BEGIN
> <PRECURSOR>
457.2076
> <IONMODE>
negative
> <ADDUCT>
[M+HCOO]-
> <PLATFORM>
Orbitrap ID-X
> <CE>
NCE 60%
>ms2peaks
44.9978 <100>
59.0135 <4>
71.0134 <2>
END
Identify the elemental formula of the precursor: C22H33O10-. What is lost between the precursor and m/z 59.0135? C20H30O8. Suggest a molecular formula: C21H32O8. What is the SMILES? CC1=CCC(OC2OC(CO)C(O)C(O)C2O)C(C)=CC2OC(=O)C(C)C2CC1. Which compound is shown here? sonchuside A.
